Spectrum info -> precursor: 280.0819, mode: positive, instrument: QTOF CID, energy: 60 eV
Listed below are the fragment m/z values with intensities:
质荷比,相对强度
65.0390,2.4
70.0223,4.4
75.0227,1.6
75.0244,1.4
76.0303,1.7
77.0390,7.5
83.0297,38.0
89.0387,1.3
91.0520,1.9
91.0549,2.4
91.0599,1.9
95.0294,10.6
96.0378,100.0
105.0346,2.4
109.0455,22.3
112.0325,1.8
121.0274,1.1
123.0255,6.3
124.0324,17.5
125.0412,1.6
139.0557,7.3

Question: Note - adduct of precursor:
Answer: [M+H]+
Question: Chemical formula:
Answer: C11H15F2NO3S
Question: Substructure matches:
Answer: methoxy, sulfonamide, benzene ring, aryl fluoride
Question: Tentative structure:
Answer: COc1ccc(S(=O)(=O)NCCCF)c(C)c1F
